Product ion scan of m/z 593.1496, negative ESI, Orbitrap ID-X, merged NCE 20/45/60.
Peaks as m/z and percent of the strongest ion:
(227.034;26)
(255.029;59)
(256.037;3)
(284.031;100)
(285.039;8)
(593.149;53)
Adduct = [M-H]-
Neutral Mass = 594.1585
Precursor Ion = C27H29O15-
Formula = C27H30O15
Rdbe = 13
Name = kaempferol 3-neohesperidoside
Smiles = CC1OC(OC2C(Oc3c(-c4ccc(O)cc4)oc4cc(O)cc(O)c4c3=O)OC(CO)C(O)C2O)C(O)C(O)C1O
Reported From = Ginkgo biloba, Clitoria ternatea, Allium ursinum and 9 more
